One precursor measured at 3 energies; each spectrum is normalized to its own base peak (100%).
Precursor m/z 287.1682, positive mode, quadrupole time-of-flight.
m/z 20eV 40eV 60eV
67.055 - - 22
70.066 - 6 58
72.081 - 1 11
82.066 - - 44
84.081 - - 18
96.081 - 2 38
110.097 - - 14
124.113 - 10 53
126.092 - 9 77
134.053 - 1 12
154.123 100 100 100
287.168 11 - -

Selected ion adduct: [M+H]+. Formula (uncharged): C13H20F2N4O. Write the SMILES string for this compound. CC1CN(Cc2ncnn2CC(F)F)CC2(CCC2)O1.
